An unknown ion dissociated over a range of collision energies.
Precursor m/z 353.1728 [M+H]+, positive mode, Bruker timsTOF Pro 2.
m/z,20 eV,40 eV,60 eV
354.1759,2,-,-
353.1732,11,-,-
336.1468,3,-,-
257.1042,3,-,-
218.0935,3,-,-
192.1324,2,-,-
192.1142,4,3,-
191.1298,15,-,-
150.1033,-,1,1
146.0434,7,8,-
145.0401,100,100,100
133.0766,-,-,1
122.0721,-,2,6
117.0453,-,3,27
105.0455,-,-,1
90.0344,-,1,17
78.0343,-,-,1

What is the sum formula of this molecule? C18H20N6O2. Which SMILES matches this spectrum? CCn1nccc1C1NC(=O)CCC1NC(=O)c1cnn2ccccc12.
